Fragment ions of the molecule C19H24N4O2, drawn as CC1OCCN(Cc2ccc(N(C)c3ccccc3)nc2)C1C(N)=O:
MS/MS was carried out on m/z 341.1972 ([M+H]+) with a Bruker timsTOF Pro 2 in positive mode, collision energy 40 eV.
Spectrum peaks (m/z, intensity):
[
  93.0580:2 "C6H7N+"
  94.0660:8 "C6H8N+"
  169.0844:2
  170.0960:2
  180.0814:5 "C13H10N+"
  183.0923:4 "C12H11N2+"
  185.1078:3 "C12H13N2+"
  197.1081:100 "C13H13N2+"
  199.1235:12 "C13H15N2+"
]
